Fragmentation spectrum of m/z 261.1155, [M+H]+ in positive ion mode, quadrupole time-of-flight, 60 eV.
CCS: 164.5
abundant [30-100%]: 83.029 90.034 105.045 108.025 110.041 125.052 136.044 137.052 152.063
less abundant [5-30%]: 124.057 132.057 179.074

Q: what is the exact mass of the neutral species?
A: 260.1073
Q: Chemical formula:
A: C13H13FN4O
Q: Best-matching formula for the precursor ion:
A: C13H14FN4O+
Q: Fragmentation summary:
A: 179.074 C8H8FN4+, 124.057 C7H7FN+, 110.041 C6H5FN+, 108.025 C6H3FN+
Q: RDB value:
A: 9
Q: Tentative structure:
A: O=C(CC1CC1)Nc1ccc(-c2nc[nH]n2)cc1F
